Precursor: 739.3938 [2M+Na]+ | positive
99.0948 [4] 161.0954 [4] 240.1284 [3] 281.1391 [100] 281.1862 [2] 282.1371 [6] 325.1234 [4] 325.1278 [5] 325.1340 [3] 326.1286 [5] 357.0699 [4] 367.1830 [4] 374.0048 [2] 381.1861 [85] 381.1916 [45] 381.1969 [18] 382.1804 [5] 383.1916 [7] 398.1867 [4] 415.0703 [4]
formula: C19H26N4O3
smiles: CC(C)(C)OC(=O)N1CCN(Cc2nnc(Cc3ccccc3)o2)CC1
instrument: Bruker timsTOF Pro 2
collision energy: stepped 20/40/60 eV
ccs: 265.4
